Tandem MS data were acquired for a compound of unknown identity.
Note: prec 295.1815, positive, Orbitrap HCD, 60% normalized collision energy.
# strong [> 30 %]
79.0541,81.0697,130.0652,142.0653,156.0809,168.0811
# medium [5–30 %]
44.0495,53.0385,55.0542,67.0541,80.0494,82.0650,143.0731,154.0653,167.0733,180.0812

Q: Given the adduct [M+H]+, what is the neutral mass? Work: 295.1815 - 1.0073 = 294.1742 Da.
8 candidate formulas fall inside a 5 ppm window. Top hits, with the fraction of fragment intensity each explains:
C16H23FN2O2 -0.5 ppm, 65%
C9H23FN8S -2.8 ppm, 73%
C19H22N2O +3.4 ppm, 100%
C9H20F2N8O +4.8 ppm, 88%
Consensus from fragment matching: C19H22N2O (+3.4 ppm error, RDBE 10).
The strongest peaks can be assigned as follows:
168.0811 C12H10N+, loss of C7H13NO
142.0653 C10H8N+, loss of C9H15NO
130.0652 C9H8N+, loss of C10H15NO
81.0697 C6H9+, loss of C13H14N2O
79.0541 C6H7+, loss of C13H16N2O
Biosynthesis-based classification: Alkaloids > Tryptophan alkaloids
Identified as cinchonine (C19H22N2O); SMILES: C=CC1CN2CCC1CC2C(O)c1ccnc2ccccc12
